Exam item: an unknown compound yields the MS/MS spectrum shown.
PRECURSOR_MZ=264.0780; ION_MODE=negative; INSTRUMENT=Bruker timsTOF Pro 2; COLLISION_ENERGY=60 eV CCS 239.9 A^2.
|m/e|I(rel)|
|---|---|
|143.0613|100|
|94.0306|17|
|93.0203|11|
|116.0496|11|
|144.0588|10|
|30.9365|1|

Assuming [M-H]-, subtracting the adduct gives 264.0780 + 1.0073 = 265.0853 Da for the neutral.
Mass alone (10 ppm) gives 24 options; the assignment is C15H11N3O2, error +0.6 ppm, RDBE 12.
Candidate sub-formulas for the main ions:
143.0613 C9H7N2-, loss of C6H3NO2
94.0306 C5H4NO-, loss of C10H6N2O
93.0203 C5H3NO-, loss of C10H7N2O
This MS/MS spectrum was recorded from O=C(Nc1cccc2cccnc12)c1ccc(=O)[nH]c1, which has the formula C15H11N3O2.
